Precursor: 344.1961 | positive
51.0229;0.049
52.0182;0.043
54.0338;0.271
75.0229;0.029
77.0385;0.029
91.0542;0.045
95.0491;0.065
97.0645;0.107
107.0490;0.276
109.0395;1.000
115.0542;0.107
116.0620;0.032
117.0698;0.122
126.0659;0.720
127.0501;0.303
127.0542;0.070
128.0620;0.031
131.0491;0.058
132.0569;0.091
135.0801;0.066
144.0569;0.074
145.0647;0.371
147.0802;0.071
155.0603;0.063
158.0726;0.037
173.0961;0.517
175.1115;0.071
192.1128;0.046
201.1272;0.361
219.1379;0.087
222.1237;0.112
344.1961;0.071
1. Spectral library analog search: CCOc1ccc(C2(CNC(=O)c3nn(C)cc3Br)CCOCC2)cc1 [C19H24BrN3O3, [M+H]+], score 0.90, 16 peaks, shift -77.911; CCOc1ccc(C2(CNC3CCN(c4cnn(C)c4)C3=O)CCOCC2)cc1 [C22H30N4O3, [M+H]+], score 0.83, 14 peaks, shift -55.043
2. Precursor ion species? [M+H]+
3. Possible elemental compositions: C19H25N3O3 (-2.2 ppm), C11H27ClFN7O2 (-3.1 ppm), C14H28F3N3OS (-4.9 ppm); 20 CHNOPSFCl formulas within 5 ppm
4. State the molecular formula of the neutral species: C19H25N3O3
5. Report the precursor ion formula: C19H26N3O3+
6. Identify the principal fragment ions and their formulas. 222.1237 C11H16N3O2+, 201.1272 C14H17O+, 173.0961 C12H13O+, 145.0647 C10H9O+, 126.0659 C5H8N3O+, 117.0698 C9H9+, 109.0395 C5H5N2O+, 107.0490 C7H7O+
7. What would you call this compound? N-{[4-(4-ethoxyphenyl)oxan-4-yl]methyl}-1-methyl-1H-pyrazole-3-carboxamide
8. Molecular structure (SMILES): CCOc1ccc(C2(CNC(=O)c3ccn(C)n3)CCOCC2)cc1
9. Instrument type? Orbitrap ID-X, MSn scans merged into one pseudo-MS2
10. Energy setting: merged NCE 20/30/40/60
